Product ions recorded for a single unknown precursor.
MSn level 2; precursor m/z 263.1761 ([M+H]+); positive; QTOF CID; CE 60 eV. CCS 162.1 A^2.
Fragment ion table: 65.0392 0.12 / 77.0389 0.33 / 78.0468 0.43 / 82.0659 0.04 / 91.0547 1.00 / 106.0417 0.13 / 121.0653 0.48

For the [M+H]+ case the neutral comes to 263.1761 - 1.0073 = 262.1688 Da.
For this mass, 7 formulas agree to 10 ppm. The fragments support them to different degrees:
C8H22N8S 0.0 ppm, 47%
C15H22N2O2 +2.7 ppm, 100%
C8H19FN8O +8.5 ppm, 29%
Scoring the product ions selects C15H22N2O2 (mass error +2.7 ppm, RDBE 6).
Fragment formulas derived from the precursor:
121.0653 C8H9O+, loss of C7H14N2O
106.0417 C7H6O+, loss of C8H17N2O
91.0547 C7H7+, loss of C8H16N2O2; benzyl/tropylium
82.0659 C5H8N+, loss of C10H15NO2
78.0468 C6H6+, loss of C9H17N2O2
77.0389 C6H5+, loss of C9H18N2O2; phenyl
65.0392 C5H5+, loss of C10H18N2O2
Fragment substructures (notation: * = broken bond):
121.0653 *Cc1cccc(OC)c1
106.0417 *c1cccc(OC)c1
91.0547 *Cc1cccc(*)c1
82.0659 *C1CCN(*)CC1
Formula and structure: C15H22N2O2; C(=O)(NC)C1CCN(Cc2cccc(OC)c2)CC1
Isomers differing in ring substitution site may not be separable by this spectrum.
